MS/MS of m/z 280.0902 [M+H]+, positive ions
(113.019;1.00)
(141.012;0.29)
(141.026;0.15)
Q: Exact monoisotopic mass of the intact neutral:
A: 279.0819
Q: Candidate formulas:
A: C10H12F3N3O3 (-0.5 ppm), C13H11F2N3O2 (+3.5 ppm), C7H14ClN7O3 (-6.2 ppm), C9H18N3O3PS (+8.1 ppm); 28 CHNOPSFCl formulas within 10 ppm
Q: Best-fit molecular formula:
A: C13H11F2N3O2
Q: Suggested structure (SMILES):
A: O=C(NCc1nc(C2CC2)no1)c1cccc(F)c1F
Q: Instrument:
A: Bruker timsTOF Pro 2
Q: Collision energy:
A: 60 eV
